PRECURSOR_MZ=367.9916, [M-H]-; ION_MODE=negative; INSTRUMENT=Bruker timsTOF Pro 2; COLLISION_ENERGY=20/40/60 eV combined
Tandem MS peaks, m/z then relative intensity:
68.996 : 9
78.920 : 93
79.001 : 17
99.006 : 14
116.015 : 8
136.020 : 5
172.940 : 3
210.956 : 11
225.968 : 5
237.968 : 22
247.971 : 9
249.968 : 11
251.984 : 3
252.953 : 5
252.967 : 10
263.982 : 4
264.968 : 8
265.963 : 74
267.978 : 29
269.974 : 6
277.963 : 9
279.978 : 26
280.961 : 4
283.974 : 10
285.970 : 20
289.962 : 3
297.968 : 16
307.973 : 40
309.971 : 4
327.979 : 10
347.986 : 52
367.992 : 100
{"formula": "C13H12BrF4NO2", "groups": "amide, benzene ring, trifluoromethyl, aryl fluoride, aryl bromide", "smiles": "O=C(COCC(F)(F)F)NC1CC1c1ccc(Br)c(F)c1"}
